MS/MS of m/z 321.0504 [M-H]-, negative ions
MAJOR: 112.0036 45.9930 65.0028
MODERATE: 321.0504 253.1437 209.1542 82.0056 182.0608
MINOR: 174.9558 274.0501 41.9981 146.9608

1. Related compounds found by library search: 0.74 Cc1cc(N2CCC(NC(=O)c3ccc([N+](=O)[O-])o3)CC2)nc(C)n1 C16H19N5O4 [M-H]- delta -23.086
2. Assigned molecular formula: C17H10N2O5
3. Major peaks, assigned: 112.0036 C4H2NO3-; 65.0028 C4HO-; 45.9930 NO2-
4. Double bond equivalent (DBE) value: 14
5. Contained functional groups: amide; nitro; benzene ring; furan
6. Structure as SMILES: c1cc(C(=O)Nc2ccc3c(c2)oc2ccccc23)oc1[N+](=O)[O-]
7. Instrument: Orbitrap ID-X
8. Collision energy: NCE 20/30/60 merged
